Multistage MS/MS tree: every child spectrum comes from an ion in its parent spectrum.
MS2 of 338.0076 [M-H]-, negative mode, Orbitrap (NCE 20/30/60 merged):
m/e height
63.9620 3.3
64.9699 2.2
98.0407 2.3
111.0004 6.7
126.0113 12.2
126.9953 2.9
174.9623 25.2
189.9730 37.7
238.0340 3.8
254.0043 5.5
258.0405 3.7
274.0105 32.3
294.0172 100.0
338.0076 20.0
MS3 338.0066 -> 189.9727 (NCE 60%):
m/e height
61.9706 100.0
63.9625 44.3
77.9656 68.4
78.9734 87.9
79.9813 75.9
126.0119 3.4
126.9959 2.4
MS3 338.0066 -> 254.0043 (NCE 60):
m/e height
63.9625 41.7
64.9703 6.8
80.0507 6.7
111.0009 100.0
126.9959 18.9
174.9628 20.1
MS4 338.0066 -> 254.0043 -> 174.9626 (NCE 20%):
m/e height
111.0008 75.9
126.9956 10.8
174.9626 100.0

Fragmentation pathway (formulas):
C12H11ClF2NO4S- -(CH2F2O2)-> C11H9ClNO2S- -(C5H5N)-> C6H4ClO2S-
formula	C12H12ClF2NO4S
smiles	Clc1cc(C(=O)O)ccc1S(=O)(=O)NC1CCC(F)(F)C1
